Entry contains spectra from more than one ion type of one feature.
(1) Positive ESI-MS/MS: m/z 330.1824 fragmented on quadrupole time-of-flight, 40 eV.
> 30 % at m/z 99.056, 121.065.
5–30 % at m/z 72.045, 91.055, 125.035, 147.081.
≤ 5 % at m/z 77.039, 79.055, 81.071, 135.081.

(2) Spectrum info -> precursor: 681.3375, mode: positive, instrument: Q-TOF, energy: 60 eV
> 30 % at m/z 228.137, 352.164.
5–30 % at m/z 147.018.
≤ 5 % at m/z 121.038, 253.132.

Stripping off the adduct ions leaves 329.1751 from 330.1824 as [M+H]+; 329.1741 from 681.3375 as [2M+Na]+.
{"formula": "C18H23N3O3", "fragments": "from the [M+H]+ precursor, 147.081 C10H11O+; 125.035 C5H5N2O2+; 121.065 C8H9O+; 99.056 C4H7N2O+; 91.055 C7H7+", "smiles": "COc1ccc(C2CCCCCN2C(=O)Nc2cc(C)on2)cc1"}
